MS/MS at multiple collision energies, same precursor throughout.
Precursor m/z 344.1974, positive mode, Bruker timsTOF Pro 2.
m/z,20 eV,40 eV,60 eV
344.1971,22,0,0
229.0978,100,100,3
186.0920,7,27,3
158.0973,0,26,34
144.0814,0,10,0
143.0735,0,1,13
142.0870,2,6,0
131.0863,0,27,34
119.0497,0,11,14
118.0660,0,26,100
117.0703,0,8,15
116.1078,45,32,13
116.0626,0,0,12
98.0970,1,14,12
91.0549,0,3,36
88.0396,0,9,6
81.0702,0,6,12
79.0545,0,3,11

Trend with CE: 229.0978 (C13H13N2O2+) dominant early, 118.0660 (C8H8N+) dominant late.
ADDUCT	[M+H]+
FORMULA	C19H25N3O3
SMILES	Cc1ccc(-c2nc(CCNC(=O)N3CCCC(CO)C3)co2)cc1
